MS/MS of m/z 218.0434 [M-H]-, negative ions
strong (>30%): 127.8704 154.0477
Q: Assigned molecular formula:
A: C9H8F3NO2
Q: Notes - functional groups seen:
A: carboxylic acid, primary amine, benzene ring, trifluoromethyl
Q: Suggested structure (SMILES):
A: NC(C(=O)O)c1ccc(C(F)(F)F)cc1
Q: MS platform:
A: Orbitrap ID-X
Q: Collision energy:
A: 20% (normalized)
